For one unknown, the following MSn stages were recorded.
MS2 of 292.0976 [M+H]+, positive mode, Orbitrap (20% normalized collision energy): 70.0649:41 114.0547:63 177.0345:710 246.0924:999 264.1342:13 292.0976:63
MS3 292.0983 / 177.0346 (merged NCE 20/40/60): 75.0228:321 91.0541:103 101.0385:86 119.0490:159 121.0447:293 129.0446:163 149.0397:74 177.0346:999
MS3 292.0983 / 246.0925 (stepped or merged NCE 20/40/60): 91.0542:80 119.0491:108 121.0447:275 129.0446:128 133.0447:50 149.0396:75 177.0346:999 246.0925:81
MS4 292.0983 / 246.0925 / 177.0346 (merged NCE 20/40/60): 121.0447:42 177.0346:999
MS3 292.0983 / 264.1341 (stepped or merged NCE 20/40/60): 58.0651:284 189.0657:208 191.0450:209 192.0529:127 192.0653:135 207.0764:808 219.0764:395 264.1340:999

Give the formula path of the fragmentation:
C15H15FNO4+, minus C5H9NO2 gives C10H6FO2+
C15H15FNO4+, minus CH2O2 gives C14H13FNO2+, minus C4H7N gives C10H6FO2+
Formula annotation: C15H14FNO4. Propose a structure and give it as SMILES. Cc1c(C(=O)N2CCCC2C(=O)O)oc2c(F)cccc12.
